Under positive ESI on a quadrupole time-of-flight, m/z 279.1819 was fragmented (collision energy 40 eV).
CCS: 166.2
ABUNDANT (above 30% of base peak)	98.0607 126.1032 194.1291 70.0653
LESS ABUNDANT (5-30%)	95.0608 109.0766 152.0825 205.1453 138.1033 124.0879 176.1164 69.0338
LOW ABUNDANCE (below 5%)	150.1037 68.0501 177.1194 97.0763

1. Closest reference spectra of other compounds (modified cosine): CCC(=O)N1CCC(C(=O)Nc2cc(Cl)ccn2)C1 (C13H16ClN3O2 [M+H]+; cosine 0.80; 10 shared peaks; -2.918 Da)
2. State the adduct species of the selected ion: [M+H]+
3. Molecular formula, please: C14H22N4O2
4. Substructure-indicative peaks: 70.0653 = pyrrolinium (proline/pyrrolidine immonium)
5. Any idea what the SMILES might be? c1(CC)nn(C)cc1NC(=O)C1CCN(C(=O)CC)C1
6. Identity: N-(3-ethyl-1-methyl-1H-pyrazol-4-yl)-1-propanoylpyrrolidine-3-carboxamide
